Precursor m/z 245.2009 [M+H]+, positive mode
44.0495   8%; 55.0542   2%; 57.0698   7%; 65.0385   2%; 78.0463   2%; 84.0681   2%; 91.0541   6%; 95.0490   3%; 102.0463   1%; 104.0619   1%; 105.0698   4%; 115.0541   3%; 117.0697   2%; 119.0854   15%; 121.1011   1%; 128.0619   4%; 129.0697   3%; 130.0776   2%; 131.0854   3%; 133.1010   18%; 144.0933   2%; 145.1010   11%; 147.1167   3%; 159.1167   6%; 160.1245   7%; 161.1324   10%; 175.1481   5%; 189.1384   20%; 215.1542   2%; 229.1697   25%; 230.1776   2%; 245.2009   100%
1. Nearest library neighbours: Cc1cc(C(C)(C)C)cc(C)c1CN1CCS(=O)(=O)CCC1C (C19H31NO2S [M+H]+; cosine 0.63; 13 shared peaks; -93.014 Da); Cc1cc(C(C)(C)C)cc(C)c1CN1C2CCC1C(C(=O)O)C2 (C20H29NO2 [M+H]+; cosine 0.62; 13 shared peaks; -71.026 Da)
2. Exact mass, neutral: 244.1939
3. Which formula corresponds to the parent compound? C16H24N2
4. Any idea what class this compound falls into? Benzenoids > Benzene and substituted derivatives > Phenylpropanes
5. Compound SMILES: Cc1cc(C(C)(C)C)cc(C)c1CC1=NCCN1
6. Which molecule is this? xylometazoline
7. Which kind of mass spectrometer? Orbitrap ID-X, MSn scans merged into one pseudo-MS2
8. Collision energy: merged NCE 20/40/60
